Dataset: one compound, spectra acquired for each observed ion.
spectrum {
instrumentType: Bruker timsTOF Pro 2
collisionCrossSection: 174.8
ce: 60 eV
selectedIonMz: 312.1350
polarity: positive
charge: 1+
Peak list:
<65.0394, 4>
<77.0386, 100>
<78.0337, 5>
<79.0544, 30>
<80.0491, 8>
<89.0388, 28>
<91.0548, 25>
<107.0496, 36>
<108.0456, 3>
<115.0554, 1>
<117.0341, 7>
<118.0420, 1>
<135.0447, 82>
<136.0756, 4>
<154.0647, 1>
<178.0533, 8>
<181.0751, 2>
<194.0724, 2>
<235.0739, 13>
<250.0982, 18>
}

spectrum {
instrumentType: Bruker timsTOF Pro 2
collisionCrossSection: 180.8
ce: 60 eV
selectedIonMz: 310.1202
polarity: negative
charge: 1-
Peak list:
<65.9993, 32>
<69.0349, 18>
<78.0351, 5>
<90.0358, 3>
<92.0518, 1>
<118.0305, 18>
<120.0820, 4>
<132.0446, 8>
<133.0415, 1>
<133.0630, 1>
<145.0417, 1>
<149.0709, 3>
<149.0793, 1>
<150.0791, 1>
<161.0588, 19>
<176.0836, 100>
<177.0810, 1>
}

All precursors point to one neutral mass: 311.1277 from 312.1350 as [M+H]+; 311.1275 from 310.1202 as [M-H]-.
{"formula": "C17H17N3O3", "fragments": "from the [M+H]+ precursor, 135.0447 C8H7O2+; 107.0496 C7H7O+; 89.0388 C7H5+; 79.0544 C6H7+; 77.0386 C6H5+", "smiles": "CCc1nn(Cc2cccc(C(=O)O)c2)c(=O)c(C#N)c1CC"}
